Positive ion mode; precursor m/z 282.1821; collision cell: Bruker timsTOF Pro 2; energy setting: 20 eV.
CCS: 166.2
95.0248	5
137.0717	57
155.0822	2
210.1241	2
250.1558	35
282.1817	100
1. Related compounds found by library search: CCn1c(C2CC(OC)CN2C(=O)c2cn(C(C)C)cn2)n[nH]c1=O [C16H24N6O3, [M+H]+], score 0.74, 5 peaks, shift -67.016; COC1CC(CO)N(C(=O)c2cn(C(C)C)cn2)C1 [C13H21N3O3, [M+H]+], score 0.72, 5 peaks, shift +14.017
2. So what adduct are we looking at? [M+H]+
3. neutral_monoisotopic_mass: 281.1739
4. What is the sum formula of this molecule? C14H23N3O3
5. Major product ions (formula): 250.1558 C13H20N3O2+, 137.0717 C7H9N2O+, 95.0248 C4H3N2O+
6. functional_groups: amide; methoxy; pyrrolidine; imidazole
7. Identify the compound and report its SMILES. COCC1CC(OC)CN1C(=O)c1cn(C(C)C)cn1
